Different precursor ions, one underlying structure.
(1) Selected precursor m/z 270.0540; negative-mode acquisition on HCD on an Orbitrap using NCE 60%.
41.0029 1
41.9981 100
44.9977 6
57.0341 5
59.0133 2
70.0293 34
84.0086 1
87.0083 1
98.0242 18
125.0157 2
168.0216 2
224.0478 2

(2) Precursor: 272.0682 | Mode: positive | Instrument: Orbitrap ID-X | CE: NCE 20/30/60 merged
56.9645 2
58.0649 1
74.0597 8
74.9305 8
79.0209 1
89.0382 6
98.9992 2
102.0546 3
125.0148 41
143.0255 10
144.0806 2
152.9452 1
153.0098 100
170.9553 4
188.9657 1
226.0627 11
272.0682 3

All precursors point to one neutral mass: 271.0613 from 270.0540 as [M-H]-; 271.0609 from 272.0682 as [M+H]+.
1. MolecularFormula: C12H14ClNO4
2. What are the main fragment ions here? from the [M+H]+ precursor, 226.0627 C11H13ClNO2+, 153.0098 C8H6ClO+, 125.0148 C7H6Cl+, 89.0382 C7H5+, 74.0597 C3H8NO+
3. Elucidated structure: Cc1ccc(C(=O)NCC(C)(O)C(=O)O)cc1Cl
